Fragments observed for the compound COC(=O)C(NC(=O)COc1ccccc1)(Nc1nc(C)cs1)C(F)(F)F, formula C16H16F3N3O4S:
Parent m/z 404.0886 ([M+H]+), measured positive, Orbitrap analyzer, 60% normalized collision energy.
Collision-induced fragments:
70.9946 5
98.0056 8
107.0488 3
193.0042 4
211.0148 100
